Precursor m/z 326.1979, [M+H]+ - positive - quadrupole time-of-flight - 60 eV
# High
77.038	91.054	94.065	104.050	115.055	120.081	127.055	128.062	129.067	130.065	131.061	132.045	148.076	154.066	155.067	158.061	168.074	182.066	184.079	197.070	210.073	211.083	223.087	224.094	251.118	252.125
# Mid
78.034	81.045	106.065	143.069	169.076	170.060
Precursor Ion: C18H24N5O+
Fragments: 132.045 C8H6NO+; 130.065 C9H8N+; 120.081 C8H10N+
Diagnostic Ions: 91.054 = benzyl/tropylium; 77.038 = phenyl
Formula: C18H23N5O
Rdbe: 10
Groups: amide, tertiary amine, aniline nitrogen, benzene ring, pyrrolidine
Smiles: N(C)(C)Cc1cccc(NC(=O)c2ccc(N3CCCC3)nn2)c1
